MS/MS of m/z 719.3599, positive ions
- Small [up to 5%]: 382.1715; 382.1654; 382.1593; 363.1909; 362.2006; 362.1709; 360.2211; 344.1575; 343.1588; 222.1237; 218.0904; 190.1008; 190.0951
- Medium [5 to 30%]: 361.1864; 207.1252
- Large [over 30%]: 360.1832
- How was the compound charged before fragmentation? [2M+H]+
- Which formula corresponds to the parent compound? C18H22FN5O2
- How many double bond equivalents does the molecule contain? 10
- Give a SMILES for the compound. Cn1cc(C2CN(CC(=O)NCc3ccccc3F)CC2C(N)=O)cn1
- Molecule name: (3R,4S)-1-({[(2-fluorophenyl)methyl]carbamoyl}methyl)-4-(1-methyl-1H-pyrazol-4-yl)pyrrolidine-3-carboxamide
- Instrument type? Bruker timsTOF Pro 2
- Which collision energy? stepped 20/40/60 eV
- CCS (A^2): 265.0
